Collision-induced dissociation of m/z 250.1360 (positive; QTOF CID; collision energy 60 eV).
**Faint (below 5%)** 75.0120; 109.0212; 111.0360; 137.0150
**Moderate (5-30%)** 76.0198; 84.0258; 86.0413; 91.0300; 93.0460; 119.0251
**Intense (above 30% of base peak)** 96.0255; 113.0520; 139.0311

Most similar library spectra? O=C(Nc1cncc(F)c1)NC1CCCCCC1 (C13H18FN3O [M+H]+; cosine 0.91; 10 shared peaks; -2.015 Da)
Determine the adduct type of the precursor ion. [M+H]+
Formula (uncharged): C13H16FN3O
What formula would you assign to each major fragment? 139.0311 C6H4FN2O+, 119.0251 C6H3N2O+, 113.0520 C5H6FN2+, 111.0360 C5H4FN2+, 96.0255 C5H3FN+
Inferred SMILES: O=C(Nc1cncc(F)c1)N1CCC12CCCC2
